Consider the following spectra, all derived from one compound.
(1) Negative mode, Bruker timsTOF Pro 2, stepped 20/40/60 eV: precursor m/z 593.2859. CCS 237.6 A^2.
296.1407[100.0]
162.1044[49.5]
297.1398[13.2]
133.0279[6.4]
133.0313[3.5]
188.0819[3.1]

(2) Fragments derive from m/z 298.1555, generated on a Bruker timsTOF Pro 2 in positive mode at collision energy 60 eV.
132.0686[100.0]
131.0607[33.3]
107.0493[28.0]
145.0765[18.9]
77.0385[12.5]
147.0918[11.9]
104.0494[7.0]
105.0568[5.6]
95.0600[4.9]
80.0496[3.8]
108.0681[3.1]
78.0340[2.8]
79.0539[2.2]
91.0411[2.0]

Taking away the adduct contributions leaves 297.1466 from 593.2859 as [2M-H]-, 297.1482 from 298.1555 as [M+H]+.
Suggest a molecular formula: C17H19N3O2. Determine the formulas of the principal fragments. from the [M+H]+ precursor, 145.0765 C9H9N2+; 132.0686 C8H8N2+; 131.0607 C8H7N2+; 107.0493 C7H7O+; 77.0385 C6H5+. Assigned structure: Cc1ccnc(C(NC(=O)Cc2ccc(O)cc2)C2CC2)n1. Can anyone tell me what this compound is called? N-[cyclopropyl(4-methylpyrimidin-2-yl)methyl]-2-(4-hydroxyphenyl)acetamide.
